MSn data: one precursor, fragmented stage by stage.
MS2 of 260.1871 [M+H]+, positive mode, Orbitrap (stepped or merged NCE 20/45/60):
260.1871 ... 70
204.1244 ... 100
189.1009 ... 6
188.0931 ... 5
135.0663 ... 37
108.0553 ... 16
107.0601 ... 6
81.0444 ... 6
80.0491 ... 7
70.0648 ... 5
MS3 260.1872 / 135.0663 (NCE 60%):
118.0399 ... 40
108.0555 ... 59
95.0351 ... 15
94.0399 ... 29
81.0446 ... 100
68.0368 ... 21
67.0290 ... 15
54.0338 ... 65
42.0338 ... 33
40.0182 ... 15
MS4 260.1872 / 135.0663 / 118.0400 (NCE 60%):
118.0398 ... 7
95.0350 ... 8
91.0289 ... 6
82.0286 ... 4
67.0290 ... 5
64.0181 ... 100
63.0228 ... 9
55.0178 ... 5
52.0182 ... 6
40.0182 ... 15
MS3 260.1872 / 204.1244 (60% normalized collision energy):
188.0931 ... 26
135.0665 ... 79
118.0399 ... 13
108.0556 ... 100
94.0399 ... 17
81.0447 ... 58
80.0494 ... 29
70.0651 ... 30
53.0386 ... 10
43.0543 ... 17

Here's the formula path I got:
C14H22N5+, minus C4H8 gives C10H14N5+
formula: C14H21N5
smiles: CC(C)c1nccc(Nc2cnn(C(C)(C)C)c2)n1
